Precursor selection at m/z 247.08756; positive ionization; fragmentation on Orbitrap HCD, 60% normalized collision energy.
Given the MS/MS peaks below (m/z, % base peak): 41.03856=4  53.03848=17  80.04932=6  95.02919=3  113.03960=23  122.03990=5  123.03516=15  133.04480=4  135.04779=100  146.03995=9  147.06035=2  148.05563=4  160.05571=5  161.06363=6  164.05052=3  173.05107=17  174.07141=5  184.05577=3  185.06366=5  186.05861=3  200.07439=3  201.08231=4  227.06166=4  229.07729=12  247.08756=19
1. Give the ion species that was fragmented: [M+H]+
2. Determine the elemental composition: C13H11FN2O2
3. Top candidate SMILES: O=C(O)c1nn(-c2cccc(F)c2)c2c1CCC2
4. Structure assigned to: 1-(3-fluorophenyl)-1H,4H,5H,6H-cyclopenta[c]pyrazole-3-carboxylic acid
